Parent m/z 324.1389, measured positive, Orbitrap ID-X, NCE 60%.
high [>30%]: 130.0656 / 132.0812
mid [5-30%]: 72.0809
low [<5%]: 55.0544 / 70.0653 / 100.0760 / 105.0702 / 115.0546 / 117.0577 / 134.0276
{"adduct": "[M+H]+", "formula": "C15H21N3O3S", "smiles": "CNS(=O)(=O)N1Cc2ccccc2CC1C(=O)N1CCCC1"}
